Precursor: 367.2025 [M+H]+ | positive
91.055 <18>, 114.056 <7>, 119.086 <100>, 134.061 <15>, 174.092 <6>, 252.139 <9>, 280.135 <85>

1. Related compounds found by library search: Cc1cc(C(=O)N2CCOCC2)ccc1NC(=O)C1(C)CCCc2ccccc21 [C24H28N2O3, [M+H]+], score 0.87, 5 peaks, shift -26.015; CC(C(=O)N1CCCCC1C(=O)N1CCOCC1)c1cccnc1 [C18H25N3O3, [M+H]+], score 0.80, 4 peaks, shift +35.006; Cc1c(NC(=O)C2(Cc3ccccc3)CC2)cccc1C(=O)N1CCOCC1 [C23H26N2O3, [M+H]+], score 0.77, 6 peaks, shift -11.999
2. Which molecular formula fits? C22H26N2O3
3. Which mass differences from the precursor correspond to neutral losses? C4H9NO (morpholine) to 280.135
4. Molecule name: 2-methyl-N-[2-methyl-3-(morpholine-4-carbonyl)phenyl]-2-phenylpropanamide
5. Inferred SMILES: C1CN(C(=O)c2cccc(NC(=O)C(C)(C)c3ccccc3)c2C)CCO1
6. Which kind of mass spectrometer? Bruker timsTOF Pro 2
7. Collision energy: 40 eV
8. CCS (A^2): 194.4
